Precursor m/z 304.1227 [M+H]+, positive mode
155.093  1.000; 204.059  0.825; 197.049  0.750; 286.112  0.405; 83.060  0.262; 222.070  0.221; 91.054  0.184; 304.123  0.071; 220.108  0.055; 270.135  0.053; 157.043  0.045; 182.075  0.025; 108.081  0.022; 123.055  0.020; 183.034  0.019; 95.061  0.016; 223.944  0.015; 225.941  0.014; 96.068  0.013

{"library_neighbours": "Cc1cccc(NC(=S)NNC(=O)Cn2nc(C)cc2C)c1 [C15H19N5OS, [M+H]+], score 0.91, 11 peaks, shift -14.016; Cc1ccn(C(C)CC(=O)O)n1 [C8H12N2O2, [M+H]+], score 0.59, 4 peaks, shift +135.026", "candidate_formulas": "C14H17N5OS (+0.1 ppm), C15H23Cl2NO (-0.8 ppm), C8H20Cl2FN7 (+4.3 ppm), C13H21NO5S (+4.6 ppm); 18 CHNOPSFCl formulas within 5 ppm", "formula": "C14H17N5OS", "diagnostic_ions": "91.054 = benzyl/tropylium", "rdbe": "9", "groups": "amide; benzene ring; pyrazole", "smiles": "Cc1ccn(CC(=O)NNC(=S)NCc2ccccc2)n1", "instrument": "Orbitrap ID-X", "collision_energy": "NCE 15%"}
